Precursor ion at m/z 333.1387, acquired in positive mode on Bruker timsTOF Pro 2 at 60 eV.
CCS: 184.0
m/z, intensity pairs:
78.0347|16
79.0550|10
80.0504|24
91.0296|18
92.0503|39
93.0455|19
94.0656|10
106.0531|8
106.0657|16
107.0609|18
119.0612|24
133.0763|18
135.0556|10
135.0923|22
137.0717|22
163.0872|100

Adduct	[M+H]+
Formula	C16H20N4O2S
Rdbe	9
Smiles	CCCc1csc(NC(=O)c2cc(N3CCOCC3)ccn2)n1
Name	4-(morpholin-4-yl)-N-(4-propyl-1,3-thiazol-2-yl)pyridine-2-carboxamide
